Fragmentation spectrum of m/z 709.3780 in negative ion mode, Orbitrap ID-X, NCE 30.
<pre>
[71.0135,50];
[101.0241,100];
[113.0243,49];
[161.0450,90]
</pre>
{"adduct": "[M+HCOO]-", "neutral_mass": "664.3823", "formula": "C36H56O11", "groups": "ketone, alcohol, glycoside, steroid-type tetracycle", "smiles": "C=C(C)CCC(=O)C(C)(O)C1C(O)CC2(C)C3CC=C4C(CC(O)C(OC5OC(CO)C(O)C(O)C5O)C4(C)C)C3(C)C(=O)CC12C"}
